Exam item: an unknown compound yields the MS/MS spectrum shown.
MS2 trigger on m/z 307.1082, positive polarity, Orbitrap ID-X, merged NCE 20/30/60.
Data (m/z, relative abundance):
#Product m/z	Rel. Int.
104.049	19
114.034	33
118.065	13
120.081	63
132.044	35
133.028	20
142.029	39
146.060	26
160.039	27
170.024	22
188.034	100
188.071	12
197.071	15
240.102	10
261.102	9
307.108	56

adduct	[M+H]+
formula	C18H14N2O3
name	Tyrphostin AG 528
smiles	N#CC(=Cc1ccc(O)c(O)c1)C(=O)N1CCc2ccccc21
